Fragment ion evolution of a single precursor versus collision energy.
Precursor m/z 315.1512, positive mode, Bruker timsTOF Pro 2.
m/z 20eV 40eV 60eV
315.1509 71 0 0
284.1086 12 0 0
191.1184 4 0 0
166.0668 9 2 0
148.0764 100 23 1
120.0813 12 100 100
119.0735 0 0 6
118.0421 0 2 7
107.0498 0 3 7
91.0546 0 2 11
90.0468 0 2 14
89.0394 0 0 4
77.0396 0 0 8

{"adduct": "[M+H]+", "fragments": "284.1086 C17H15FNO2+, 120.0813 C8H10N+, 91.0546 C7H7+, 90.0468 C7H6+", "formula": "C18H19FN2O2", "name": "4-[(6-fluoro-2,3,4,5-tetrahydro-1,4-benzoxazepin-4-yl)methyl]-N-methylbenzamide", "smiles": "CNC(=O)c1ccc(CN2CCOc3cccc(F)c3C2)cc1"}
